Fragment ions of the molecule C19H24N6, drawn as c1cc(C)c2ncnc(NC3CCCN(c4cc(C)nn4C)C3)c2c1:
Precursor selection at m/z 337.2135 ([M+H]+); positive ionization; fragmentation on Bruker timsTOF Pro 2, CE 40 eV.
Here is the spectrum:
83.060: 0.03, 109.076: 0.06, 110.072: 0.20, 122.072: 0.07, 124.088: 0.09, 135.092: 0.03, 147.092: 0.03, 150.103: 0.08, 160.087: 0.05, 163.111: 0.04, 178.135: 1.00, 184.088: 0.06, 226.134: 0.19.
CCS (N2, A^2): 182.3
